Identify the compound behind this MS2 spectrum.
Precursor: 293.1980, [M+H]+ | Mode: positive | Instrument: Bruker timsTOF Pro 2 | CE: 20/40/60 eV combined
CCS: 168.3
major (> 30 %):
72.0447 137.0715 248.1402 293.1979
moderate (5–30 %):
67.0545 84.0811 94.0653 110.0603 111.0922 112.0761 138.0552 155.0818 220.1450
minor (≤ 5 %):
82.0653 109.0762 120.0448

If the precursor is [M+H]+, then M = 293.1980 - 1.0073 = 292.1907 Da.
11 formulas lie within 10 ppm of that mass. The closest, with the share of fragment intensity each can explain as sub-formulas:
C8H24N10S +0.4 ppm, 55%
C12H25FN4O3 -1.2 ppm, 69%
C15H24N4O2 +2.7 ppm, 100%
C10H25ClN8 +5.7 ppm, 63%
Selected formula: C15H24N4O2 (error +2.7 ppm, RDBE 6).
Fragment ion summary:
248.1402 C13H18N3O2+, loss of dimethylamine or ethylamine (C2H7N)
137.0715 C7H9N2O+, loss of C8H16N2O
112.0761 C6H10NO+, loss of C9H15N3O
111.0922 C6H11N2+, loss of C9H14N2O2
110.0603 C6H8NO+, loss of C9H17N3O
94.0653 C6H8N+, loss of C9H17N3O2
84.0811 C5H10N+, loss of C10H15N3O2; tetrahydropyridinium (piperidine type)
72.0447 C3H6NO+, loss of C12H19N3O
67.0545 C5H7+, loss of C10H18N4O2
Structural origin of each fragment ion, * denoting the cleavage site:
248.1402 *C(=O)N1CCC(c2nc(C3CC3(C)C)no2)CC1
137.0715 *c1nc(C2CC2(C)C)no1
112.0761 *C(=O)N1CCC(*)CC1
110.0603 *C(=O)N1CCC(*)CC1
Confirmed: N1(C(=O)N(C)C)CCC(c2nc(C3CC3(C)C)no2)CC1 (C15H24N4O2).
